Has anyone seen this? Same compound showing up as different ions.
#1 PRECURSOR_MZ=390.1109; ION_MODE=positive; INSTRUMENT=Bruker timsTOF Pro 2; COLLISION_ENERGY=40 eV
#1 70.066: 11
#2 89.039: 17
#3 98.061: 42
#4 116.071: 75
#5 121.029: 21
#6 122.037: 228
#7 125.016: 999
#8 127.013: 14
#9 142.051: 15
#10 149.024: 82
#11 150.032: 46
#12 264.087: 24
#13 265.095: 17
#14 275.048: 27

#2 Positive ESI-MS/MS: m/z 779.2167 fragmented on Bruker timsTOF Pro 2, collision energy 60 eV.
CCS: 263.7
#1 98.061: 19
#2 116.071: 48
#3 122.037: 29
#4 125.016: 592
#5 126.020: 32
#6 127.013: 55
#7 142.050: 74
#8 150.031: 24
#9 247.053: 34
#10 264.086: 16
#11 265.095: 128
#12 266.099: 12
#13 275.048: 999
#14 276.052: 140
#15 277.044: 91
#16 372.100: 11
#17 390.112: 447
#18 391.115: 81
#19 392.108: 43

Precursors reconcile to 389.1036 from 390.1109 as [M+H]+, 389.1047 from 779.2167 as [2M+H]+.
1. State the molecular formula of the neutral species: C20H20ClNO5
2. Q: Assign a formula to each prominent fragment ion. from the [2M+H]+ precursor, 275.048 C15H12ClO3+, 247.053 C14H12ClO2+, 142.050 C6H8NO3+, 125.016 C7H6Cl+, 116.071 C5H10NO2+
3. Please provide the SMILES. COc1cc(C(=O)N2CCC(C(=O)O)C2)ccc1OCc1ccc(Cl)cc1
